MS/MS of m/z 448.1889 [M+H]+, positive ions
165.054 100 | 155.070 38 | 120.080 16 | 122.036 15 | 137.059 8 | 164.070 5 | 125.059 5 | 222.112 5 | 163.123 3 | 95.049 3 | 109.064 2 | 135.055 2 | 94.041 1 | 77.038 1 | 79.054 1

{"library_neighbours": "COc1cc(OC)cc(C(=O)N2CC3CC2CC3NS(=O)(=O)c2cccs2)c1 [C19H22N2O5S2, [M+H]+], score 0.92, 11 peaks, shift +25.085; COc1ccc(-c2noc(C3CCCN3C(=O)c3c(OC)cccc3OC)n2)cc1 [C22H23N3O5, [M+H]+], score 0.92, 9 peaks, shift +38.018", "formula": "C22H29N3O5S", "smiles": "COc1cc(OC)cc(C(=O)NCCCS(=O)(=O)N2CCN(c3ccccc3)CC2)c1", "instrument": "Orbitrap ID-X", "collision_energy": "NCE 60"}
